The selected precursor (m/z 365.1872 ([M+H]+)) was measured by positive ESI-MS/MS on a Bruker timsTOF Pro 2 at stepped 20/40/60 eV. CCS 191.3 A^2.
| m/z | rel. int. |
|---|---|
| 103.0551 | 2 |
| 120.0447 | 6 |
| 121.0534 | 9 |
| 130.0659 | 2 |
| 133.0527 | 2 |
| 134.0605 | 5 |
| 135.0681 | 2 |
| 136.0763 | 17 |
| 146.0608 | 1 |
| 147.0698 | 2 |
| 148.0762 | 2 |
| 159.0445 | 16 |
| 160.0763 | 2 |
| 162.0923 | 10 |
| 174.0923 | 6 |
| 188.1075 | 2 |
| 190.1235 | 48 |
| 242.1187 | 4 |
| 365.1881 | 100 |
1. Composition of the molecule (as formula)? C22H24N2O3
2. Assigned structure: c1(C)c(C(=O)NC2CCN(c3ccccc3OC)CC2)oc2ccccc12
3. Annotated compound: N-[1-(2-methoxyphenyl)piperidin-4-yl]-3-methyl-1-benzofuran-2-carboxamide
